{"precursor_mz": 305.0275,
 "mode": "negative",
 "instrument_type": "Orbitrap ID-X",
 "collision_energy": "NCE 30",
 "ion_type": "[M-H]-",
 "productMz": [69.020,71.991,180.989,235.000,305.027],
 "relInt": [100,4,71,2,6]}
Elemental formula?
C11H10N6OS2
Major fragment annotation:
69.020 CHN4-
Tentative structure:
O=C(CCn1cnnn1)Nc1nc(-c2cccs2)cs1
